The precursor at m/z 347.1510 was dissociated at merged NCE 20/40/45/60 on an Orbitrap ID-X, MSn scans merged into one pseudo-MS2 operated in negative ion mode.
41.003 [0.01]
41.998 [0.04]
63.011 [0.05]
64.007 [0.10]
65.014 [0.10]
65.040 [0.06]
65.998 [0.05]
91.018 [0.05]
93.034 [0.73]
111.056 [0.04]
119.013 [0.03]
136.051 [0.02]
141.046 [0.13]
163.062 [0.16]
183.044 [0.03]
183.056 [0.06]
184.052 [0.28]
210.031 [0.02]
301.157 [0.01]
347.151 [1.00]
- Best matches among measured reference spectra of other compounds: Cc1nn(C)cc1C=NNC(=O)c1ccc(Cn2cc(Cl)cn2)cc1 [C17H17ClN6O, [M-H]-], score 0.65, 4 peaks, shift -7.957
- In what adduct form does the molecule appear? [M-H]-
- Candidate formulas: C20H20N4O2 (-1.0 ppm), C12H22ClFN8O (-1.8 ppm), C14H26Cl2N6 (-3.8 ppm), C9H22F2N6O6 (+4.0 ppm); 31 CHNOPSFCl formulas within 5 ppm
- State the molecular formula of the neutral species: C20H20N4O2
- To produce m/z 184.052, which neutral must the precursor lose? C10H13NO
- Write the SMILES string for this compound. Cc1ccc(C(=O)Nc2c(C(=O)N(C)C)cnn2-c2ccccc2)cc1
